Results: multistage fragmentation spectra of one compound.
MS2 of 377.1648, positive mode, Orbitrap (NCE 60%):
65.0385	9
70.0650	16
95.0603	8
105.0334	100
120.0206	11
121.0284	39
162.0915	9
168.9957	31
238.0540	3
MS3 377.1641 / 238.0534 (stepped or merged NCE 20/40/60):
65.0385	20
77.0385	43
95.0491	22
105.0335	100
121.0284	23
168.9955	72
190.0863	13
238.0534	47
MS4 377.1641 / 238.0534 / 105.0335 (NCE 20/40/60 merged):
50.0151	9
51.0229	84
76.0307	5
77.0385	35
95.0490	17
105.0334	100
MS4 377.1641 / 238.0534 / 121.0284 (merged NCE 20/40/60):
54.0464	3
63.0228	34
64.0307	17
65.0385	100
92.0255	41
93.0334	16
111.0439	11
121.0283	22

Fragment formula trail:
C18H25N4O3S+, minus C7H13N3 gives C11H12NO3S+, minus C4H7NO2S gives C7H5O+
Adduct: [M+H]+. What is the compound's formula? C18H24N4O3S. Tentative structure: Cn1cc(CCCNC(=O)c2cccc(S(=O)(=O)N3CCCC3)c2)cn1.
